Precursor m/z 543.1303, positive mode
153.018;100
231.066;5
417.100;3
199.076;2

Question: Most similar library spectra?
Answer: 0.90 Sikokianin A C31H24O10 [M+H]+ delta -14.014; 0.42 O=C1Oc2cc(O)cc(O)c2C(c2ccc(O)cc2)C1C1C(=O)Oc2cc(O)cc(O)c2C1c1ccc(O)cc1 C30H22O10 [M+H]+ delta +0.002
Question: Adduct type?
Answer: [M+H]+
Question: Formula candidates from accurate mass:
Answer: C26H27ClF3O5P (-1.2 ppm), C30H22O10 (+3.2 ppm), C30H21F2N2O4P (+4.3 ppm), C17H35O13PS2 (-4.9 ppm); 341 CHNOPSFCl formulas within 5 ppm
Question: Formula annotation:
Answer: C30H22O10
Question: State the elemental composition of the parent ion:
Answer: C30H23O10+
Question: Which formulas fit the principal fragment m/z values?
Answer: 417.100 C24H17O7+; 231.066 C13H11O4+; 153.018 C7H5O4+
Question: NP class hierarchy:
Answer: Shikimates and Phenylpropanoids; Flavonoids
Question: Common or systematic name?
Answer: Chamaejasmine
Question: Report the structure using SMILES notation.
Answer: c12cc(O)cc(O)c1C(=O)C(C1C(=O)c3c(O)cc(O)cc3OC1c1ccc(O)cc1)C(c1ccc(O)cc1)O2
Question: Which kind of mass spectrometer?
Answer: Orbitrap ID-X
Question: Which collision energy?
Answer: NCE 20%
